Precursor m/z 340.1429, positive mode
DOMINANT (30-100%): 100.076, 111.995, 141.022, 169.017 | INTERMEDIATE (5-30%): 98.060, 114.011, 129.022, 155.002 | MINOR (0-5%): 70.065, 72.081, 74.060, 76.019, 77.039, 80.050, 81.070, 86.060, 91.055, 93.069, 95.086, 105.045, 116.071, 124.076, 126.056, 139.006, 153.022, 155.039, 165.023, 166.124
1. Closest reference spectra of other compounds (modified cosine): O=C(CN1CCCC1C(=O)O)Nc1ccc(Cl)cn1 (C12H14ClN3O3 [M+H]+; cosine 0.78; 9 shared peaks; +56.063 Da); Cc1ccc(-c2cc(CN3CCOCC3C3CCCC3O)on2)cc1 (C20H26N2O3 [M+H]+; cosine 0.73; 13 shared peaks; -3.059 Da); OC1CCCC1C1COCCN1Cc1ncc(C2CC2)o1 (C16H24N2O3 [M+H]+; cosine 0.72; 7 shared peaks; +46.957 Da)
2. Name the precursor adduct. [M+H]+
3. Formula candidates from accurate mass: C11H19F2N5O5 (+0.6 ppm), C16H22ClN3O3 (+1.9 ppm), C22H17N3O (-4.5 ppm), C14H19ClFN7 (-5.4 ppm); 52 CHNOPSFCl formulas within 10 ppm
4. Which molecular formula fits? C16H22ClN3O3
5. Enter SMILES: O=C(CN1CCOCC1C1CCCC1O)Nc1ccc(Cl)cn1
6. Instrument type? Bruker timsTOF Pro 2
7. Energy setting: 60 eV
8. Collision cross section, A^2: 180.9
